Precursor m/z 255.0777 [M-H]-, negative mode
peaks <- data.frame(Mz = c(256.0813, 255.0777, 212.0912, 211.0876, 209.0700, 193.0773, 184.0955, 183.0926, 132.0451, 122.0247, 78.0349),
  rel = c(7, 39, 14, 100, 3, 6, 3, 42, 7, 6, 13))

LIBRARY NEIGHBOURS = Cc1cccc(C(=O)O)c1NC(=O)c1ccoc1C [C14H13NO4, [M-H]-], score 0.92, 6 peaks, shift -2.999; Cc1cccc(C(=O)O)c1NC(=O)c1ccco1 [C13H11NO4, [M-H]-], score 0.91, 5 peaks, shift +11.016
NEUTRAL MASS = 256.0848
CANDIDATE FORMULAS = C14H12N2O3 (+0.7 ppm), C7H18ClN4O2P (-2.4 ppm), C10H16F3O2P (+3.8 ppm), C12H17O4P (-5.7 ppm); 26 CHNOPSFCl formulas within 10 ppm
FORMULA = C14H12N2O3
NEUTRAL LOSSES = CO2 (carbon dioxide) to 211.0876
GROUPS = carboxylic acid; amide; benzene ring; pyridine
SMILES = Cc1cccc(C(=O)O)c1NC(=O)c1ccncc1
NAME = 3-methyl-2-(pyridine-4-amido)benzoic acid
INSTRUMENT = Bruker timsTOF Pro 2
COLLISION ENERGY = 20 eV
CCS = 156.0
